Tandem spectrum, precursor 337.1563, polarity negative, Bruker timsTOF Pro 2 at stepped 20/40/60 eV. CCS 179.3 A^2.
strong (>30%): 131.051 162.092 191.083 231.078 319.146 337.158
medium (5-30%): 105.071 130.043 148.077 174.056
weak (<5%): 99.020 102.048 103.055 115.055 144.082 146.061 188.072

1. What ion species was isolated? [M-H]-
2. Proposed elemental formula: C20H22N2O3
3. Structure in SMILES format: O=C(NCC1(O)Cc2ccccc2C1)NC1CCc2c(O)cccc21
4. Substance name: 3-(4-hydroxy-2,3-dihydro-1H-inden-1-yl)-1-[(2-hydroxy-2,3-dihydro-1H-inden-2-yl)methyl]urea
